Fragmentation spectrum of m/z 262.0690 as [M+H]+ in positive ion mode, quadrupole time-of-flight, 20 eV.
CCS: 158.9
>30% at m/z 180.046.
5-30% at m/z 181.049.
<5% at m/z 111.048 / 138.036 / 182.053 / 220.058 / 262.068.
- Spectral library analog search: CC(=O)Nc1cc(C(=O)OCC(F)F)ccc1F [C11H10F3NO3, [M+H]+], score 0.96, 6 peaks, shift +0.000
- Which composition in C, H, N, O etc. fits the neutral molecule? C11H10F3NO3
- Parent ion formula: C11H11F3NO3+
- Substructure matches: ester, amide, benzene ring, aryl fluoride
- Identify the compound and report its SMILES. CC(=O)Nc1ccc(F)c(C(=O)OCC(F)F)c1
- What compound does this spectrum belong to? 2,2-difluoroethyl 5-acetamido-2-fluorobenzoate
